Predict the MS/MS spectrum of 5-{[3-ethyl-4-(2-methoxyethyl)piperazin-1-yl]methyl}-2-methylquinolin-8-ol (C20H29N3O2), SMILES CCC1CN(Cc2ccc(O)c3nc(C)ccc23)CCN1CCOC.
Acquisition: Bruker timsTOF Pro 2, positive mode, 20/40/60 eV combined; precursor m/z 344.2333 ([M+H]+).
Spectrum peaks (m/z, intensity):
Masse 144.081, Int. 55
Masse 172.076, Int. 999
Masse 173.166, Int. 201
Ion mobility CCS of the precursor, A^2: 188.8
